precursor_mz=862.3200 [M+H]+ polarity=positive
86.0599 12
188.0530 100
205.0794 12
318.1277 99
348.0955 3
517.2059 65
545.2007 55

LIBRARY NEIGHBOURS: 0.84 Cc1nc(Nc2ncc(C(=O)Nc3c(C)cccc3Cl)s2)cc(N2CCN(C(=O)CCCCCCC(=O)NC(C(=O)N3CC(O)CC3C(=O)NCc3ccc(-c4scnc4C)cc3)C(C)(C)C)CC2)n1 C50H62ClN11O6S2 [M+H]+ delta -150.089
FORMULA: C43H46F3N7O7S
PRECURSOR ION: C43H47F3N7O7S+
FRAGMENTS: 545.2007 C27H28F3N4O5+, 517.2059 C26H28F3N4O4+, 348.0955 C17H13F3N3O2+
SMILES: Cc1ncsc1-c1ccc(CNC(=O)C2CC(O)CN2C(=O)C(NC(=O)COCCOc2ccc(-c3cc(Nc4ccc(OC(F)(F)F)cc4)ncn3)cc2)C(C)(C)C)cc1
INSTRUMENT: Orbitrap ID-X
COLLISION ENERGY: NCE 30%
